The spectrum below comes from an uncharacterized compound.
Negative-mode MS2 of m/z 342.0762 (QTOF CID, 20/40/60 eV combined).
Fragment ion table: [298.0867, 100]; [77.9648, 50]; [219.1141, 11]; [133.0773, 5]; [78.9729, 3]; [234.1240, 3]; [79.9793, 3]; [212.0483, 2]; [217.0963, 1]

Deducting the [M-H]- adduct from the precursor gives 342.0762 + 1.0073 = 343.0835 Da.
85 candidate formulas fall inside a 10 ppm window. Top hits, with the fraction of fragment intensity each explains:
C13H17N3O6S -1.0 ppm, 100%
C12H23FNO3PS2 -1.8 ppm, 100%
C14H18FN3O2S2 +3.0 ppm, 100%
Rather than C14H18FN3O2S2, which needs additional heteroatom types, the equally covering C13H17N3O6S is selected (-1.0 ppm, RDBE 7).
What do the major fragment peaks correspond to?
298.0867 C12H16N3O4S-, loss of carbon dioxide (CO2)
219.1141 C12H15N2O2-, loss of CHNO4S
133.0773 C8H9N2-, loss of C5H7NO6S
78.9729 HNO2S-, loss of C13H15N2O4
77.9648 NO2S-, loss of C13H16N2O4
Explained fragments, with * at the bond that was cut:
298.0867 *C(C)(OC)C(=O)Nc1ccc2c(c1)N(S(N)(=O)=O)CC2
219.1141 *N1CCc2ccc(NC(=O)C(*)(C)OC)cc21
133.0773 *Nc1ccc2c(c1)N(*)CC2
78.9729 *S(N)(=O)=O
These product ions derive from COC(C)(C(=O)O)C(=O)Nc1ccc2c(c1)N(S(N)(=O)=O)CC2, molecular formula C13H17N3O6S.
